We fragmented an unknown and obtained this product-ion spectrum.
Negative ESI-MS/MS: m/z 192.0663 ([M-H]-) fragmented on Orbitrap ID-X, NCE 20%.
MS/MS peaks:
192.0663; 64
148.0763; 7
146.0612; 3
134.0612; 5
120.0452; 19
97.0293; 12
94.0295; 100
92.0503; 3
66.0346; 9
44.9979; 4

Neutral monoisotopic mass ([M-H]-): 192.0663 + 1.0073 = 193.0736 Da
3 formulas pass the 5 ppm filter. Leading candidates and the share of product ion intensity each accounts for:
C8H13F2NS -0.5 ppm, 7%
C10H11NO3 -1.6 ppm, 100%
C5H12ClN5O +2.8 ppm, 21%
Checked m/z 148.0763 again - fits C9H10NO- under C10H11NO3, nothing fits under C5H12ClN5O.
We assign C10H11NO3, which fits the MS/MS peaks best (-1.6 ppm; RDBE = 6).
Fragment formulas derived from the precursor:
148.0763 C9H10NO-, loss of carbon dioxide (CO2)
134.0612 C8H8NO-, loss of C2H2O2
120.0452 C7H6NO-, loss of C3H4O2
94.0295 C5H4NO-, loss of C5H6O2
44.9979 CHO2-, loss of C9H9NO
Fragment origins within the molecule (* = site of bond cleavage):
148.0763 *c1ccnc(C2CCCO2)c1
Pretty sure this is O=C(O)c1ccnc(C2CCCO2)c1 - formula checks out as C10H11NO3.
